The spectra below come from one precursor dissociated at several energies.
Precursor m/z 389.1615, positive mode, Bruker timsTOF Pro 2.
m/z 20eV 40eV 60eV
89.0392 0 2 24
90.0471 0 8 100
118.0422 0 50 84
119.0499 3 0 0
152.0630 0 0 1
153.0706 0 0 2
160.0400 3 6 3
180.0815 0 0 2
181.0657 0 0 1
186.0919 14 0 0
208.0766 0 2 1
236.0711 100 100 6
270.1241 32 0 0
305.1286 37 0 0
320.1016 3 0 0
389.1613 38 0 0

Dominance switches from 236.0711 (C15H10NO2+) to 90.0471 (C7H6+) across the collision energy range.
ADDUCT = [M+H]+
FORMULA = C22H20N4O3
SMILES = Cc1nnc(C2CCCN2C(=O)c2cccc(COc3cccc(C#N)c3)c2)o1
